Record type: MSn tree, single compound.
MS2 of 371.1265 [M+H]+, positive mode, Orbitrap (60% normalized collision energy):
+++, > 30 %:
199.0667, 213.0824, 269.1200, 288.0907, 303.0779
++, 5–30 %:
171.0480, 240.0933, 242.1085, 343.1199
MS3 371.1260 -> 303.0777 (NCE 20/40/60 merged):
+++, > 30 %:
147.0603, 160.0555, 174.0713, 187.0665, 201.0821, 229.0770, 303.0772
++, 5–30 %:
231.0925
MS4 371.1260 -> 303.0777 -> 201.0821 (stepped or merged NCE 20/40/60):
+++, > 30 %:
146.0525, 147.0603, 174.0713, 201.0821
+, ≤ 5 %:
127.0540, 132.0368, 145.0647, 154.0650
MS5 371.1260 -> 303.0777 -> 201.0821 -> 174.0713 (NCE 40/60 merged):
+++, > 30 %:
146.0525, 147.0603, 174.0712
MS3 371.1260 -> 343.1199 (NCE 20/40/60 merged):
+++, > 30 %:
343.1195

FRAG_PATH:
C17H16FN6O3+ -(CH8O3)-> C16H8FN6+
C17H16FN6O3+ -(N2)-> C17H16FN4O3+
FORMULA	C17H15FN6O3
SMILES	Cn1nnc(-c2ccc(-c3ccc(N4CC(CO)OC4=O)cc3F)cn2)n1
NAME	Tedizolid
